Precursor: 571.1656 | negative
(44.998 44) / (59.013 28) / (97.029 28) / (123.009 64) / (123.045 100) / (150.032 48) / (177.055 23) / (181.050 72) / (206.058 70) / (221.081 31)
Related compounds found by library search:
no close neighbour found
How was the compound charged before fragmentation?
[M+HCOO]-
Which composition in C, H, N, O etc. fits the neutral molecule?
C24H30O13
Are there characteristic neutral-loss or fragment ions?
59.013 = acetate or sugar cross-ring ion
Structure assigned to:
6-O-Veratroylcatalpol
What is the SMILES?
COc1ccc(C(=O)OC2C3C=COC(OC4OC(CO)C(O)C(O)C4O)C3C3(CO)OC23)cc1OC
Which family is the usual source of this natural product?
Plantaginaceae
MS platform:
Orbitrap ID-X
Energy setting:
NCE 60
